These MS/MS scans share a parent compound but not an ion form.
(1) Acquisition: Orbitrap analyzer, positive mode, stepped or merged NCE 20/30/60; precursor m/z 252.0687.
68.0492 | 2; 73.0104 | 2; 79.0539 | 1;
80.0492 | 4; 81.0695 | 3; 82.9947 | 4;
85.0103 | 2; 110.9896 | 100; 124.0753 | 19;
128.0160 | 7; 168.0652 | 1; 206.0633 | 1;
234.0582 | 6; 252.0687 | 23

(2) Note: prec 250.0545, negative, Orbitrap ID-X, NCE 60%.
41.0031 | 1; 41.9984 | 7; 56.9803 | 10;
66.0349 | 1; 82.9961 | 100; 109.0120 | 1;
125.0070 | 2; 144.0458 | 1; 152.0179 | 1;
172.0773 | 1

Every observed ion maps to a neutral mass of 251.0614 from 252.0687 as [M+H]+; 251.0618 from 250.0545 as [M-H]-.
Q: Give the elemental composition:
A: C12H13NO3S
Q: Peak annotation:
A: from the [M-H]- precursor, 82.9961 C4H3S-, 41.9984 CNO-
Q: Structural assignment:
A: O=C(O)C1CC2CCC1N2C(=O)c1ccsc1
